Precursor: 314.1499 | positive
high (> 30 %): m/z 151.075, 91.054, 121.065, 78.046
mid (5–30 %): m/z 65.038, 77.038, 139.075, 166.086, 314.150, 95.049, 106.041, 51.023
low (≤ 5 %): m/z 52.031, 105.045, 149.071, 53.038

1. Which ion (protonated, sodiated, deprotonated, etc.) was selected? [M+H]+
2. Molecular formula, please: C17H19N3O3
3. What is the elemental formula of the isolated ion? C17H20N3O3+
4. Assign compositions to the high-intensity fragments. 151.075 C9H11O2+; 121.065 C8H9O+; 91.054 C7H7+; 78.046 C6H6+; 77.038 C6H5+
5. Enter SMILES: n1cnc(C(=O)NCc2ccc(OC)cc2OC)cc1C1CC1
6. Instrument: Orbitrap ID-X, MSn scans merged into one pseudo-MS2
7. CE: NCE 20/30/40/60 merged
